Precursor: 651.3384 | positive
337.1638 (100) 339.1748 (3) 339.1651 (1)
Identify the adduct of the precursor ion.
[2M+Na]+
Assigned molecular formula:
C17H22N4O2
Instrument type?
Bruker timsTOF Pro 2
Which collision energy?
20 eV
Collision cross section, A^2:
261.3
